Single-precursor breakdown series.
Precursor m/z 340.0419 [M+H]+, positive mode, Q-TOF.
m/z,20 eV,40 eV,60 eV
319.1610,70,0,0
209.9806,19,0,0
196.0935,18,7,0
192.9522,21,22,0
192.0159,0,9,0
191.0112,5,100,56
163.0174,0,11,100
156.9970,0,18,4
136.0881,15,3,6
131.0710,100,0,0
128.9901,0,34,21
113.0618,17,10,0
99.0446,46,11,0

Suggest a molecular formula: C12H15ClFNO5S. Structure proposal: Fc1c(Cl)cccc1S(=O)(=O)NC(C)(C)C(O)C(=O)OC. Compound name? methyl 3-(3-chloro-2-fluorobenzenesulfonamido)-2-hydroxy-3-methylbutanoate.
